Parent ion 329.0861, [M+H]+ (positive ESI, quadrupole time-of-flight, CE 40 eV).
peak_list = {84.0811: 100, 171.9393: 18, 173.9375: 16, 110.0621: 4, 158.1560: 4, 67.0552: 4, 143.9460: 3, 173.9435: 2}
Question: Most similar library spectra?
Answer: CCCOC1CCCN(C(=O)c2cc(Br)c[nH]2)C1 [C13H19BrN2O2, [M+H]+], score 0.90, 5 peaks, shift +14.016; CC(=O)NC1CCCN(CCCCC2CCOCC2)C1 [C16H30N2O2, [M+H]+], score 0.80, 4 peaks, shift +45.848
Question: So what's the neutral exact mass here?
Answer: 328.0786
Question: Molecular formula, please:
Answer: C14H21BrN2O2
Question: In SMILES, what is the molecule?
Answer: CC(C)COC1CCN(C(=O)c2cc(Br)c[nH]2)CC1
